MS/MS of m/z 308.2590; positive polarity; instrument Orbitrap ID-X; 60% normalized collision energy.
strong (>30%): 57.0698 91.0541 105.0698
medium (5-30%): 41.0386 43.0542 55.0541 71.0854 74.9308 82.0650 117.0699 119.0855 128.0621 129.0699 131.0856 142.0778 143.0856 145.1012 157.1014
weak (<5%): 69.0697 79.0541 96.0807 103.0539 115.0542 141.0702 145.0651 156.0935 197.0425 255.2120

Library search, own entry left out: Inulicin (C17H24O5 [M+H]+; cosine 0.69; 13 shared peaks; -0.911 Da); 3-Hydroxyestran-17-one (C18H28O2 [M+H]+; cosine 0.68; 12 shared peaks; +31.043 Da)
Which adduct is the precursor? [M+H]+
What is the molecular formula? C19H33NO2
PRECURSOR_FORMULA: C19H34NO2+
Give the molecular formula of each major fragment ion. 157.1014 C12H13+, 143.0856 C11H11+, 105.0698 C8H9+, 91.0541 C7H7+, 71.0854 C5H11+, 57.0698 C4H9+, 43.0542 C3H7+, 41.0386 C3H5+
Any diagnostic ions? 91.0541 = benzyl/tropylium; 57.0698 = butyl cation
To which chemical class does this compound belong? Amines
Substance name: Fingolimod
Connectivity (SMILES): CCCCCCCCc1ccc(CCC(N)(CO)CO)cc1
